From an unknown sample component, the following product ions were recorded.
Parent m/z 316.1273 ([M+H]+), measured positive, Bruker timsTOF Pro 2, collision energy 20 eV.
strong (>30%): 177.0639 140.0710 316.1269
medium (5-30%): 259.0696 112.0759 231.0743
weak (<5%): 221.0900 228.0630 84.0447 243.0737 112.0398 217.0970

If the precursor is [M+H]+, then M = 316.1273 - 1.0073 = 315.1200 Da.
formula_candidates=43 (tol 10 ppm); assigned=C14H16F3N3O2; error=+1.8 ppm; rdbe=7
Proposed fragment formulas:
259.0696 C11H10F3N2O2+, loss of C3H7N
231.0743 C10H10F3N2O+, loss of C4H7NO
177.0639 C7H8F3N2+, loss of C7H9NO2
140.0710 C7H10NO2+, loss of C7H7F3N2
112.0759 C6H10NO+, loss of C8H7F3N2O
Name: 1-ethyl-5-oxo-N-(pyridin-2-yl)-N-(2,2,2-trifluoroethyl)pyrrolidine-3-carboxamide; Formula: C14H16F3N3O2; SMILES: c1cccc(N(CC(F)(F)F)C(=O)C2CC(=O)N(CC)C2)n1
Isomers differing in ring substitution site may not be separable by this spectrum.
